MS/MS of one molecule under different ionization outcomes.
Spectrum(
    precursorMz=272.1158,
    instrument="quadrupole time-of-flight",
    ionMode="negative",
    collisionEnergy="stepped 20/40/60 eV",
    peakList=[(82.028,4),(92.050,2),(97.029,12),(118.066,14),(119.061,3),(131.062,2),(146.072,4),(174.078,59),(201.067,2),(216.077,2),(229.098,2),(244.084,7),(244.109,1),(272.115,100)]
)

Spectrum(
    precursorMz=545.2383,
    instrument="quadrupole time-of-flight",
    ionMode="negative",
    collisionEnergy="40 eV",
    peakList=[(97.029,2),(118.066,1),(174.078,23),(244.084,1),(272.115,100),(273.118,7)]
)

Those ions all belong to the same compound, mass 273.1231 from 272.1158 as [M-H]-; 273.1228 from 545.2383 as [2M-H]-.
Formula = C13H15N5O2
Fragments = from the [M-H]- precursor, 244.084 C11H10N5O2-, 174.078 C8H8N5-, 118.066 C8H8N-, 97.029 C5H5O2-, 82.028 C4H4NO-
Smiles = O=C(Nc1ccc(Cc2nnn[nH]2)cc1)C1(O)CCC1
